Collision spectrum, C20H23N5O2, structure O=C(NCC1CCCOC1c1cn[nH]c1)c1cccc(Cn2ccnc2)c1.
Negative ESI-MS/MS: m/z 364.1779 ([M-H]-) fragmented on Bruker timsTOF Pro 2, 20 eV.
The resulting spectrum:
high (over 30%): 151.0881, 200.0831, 364.1778
mid (5 to 30%): 163.0881
CCS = 189.1
